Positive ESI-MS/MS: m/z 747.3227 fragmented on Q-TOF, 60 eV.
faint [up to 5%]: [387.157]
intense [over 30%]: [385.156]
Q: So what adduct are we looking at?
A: [2M+Na]+
Q: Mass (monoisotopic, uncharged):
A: 362.1664
Q: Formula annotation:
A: C19H26N2O3S
